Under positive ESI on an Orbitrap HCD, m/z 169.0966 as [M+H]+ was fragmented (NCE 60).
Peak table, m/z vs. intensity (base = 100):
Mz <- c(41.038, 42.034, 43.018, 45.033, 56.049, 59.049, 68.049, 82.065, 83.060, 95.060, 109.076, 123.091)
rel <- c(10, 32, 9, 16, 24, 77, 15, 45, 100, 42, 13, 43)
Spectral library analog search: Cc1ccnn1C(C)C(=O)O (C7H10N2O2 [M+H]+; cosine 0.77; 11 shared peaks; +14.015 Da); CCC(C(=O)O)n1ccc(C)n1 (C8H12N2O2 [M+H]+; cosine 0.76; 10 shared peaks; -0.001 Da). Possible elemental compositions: C8H12N2O2 (-3.3 ppm). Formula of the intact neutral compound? C8H12N2O2. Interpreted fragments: 123.091 C7H11N2+, 95.060 C5H7N2+, 83.060 C4H7N2+, 59.049 C3H7O+, 45.033 C2H5O+. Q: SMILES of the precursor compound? Cn1cc(C(C)(C)C(=O)O)cn1.
